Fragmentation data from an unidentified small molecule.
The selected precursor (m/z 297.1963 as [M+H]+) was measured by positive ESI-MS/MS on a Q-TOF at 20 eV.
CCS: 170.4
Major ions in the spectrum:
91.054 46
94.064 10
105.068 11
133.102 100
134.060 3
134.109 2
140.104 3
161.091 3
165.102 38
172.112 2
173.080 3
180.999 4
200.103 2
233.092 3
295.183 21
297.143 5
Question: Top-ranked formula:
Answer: C19H24N2O
Question: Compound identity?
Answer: 2-[methyl(2-methyl-1-phenylpropyl)amino]-N-phenylacetamide
Question: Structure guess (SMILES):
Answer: CC(C)C(c1ccccc1)N(C)CC(=O)Nc1ccccc1
